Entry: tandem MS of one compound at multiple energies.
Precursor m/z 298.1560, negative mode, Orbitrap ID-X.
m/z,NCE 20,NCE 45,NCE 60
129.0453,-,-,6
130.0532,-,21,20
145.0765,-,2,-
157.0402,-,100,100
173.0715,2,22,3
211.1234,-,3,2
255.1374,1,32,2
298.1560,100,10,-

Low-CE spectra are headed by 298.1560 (C17H20N3O2-); high-CE spectra are headed by 157.0402 (C9H5N2O-).
Q: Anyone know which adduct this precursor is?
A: [M-H]-
Q: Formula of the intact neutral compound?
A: C17H21N3O2
Q: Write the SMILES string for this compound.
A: Cc1ncc(-c2ccc(NC(=O)CCC3CCNC3)cc2)o1
